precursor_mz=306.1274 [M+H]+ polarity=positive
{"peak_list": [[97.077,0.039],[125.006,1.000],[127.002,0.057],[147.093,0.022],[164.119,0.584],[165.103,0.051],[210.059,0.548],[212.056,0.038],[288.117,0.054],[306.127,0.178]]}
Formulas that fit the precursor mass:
C15H19N3O2S (+1.1 ppm), C12H18ClF2N5 (-5.8 ppm), C8H19F3N5O2P (-8.9 ppm); 40 CHNOPSFCl formulas within 10 ppm
Give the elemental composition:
C15H19N3O2S
Determine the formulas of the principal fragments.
288.117 C15H18N3OS+, 210.059 C10H12NO2S+, 165.103 C9H13N2O+, 164.119 C9H14N3+, 125.006 C6H5OS+
Annotation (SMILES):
Cc1cscc1C(=O)NC1CCOC1c1cnn(C)c1C
MS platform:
Bruker timsTOF Pro 2
CE:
20 eV
Collision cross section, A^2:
174.9
